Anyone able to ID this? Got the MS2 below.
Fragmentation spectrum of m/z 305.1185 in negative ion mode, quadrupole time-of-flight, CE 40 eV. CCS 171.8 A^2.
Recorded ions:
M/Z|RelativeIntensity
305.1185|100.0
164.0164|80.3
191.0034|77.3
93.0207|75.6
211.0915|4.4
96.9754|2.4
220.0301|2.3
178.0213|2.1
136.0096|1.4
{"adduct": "[M-H]-", "formula": "C13H18N6OS", "groups": "amide, secondary amine, piperazine, thiazole", "smiles": "CC1CN(C(=O)Cc2csc(-c3nnc[nH]3)n2)CC(C)N1", "name": "1-(3,5-dimethylpiperazin-1-yl)-2-[2-(4H-1,2,4-triazol-3-yl)-1,3-thiazol-4-yl]ethan-1-one"}
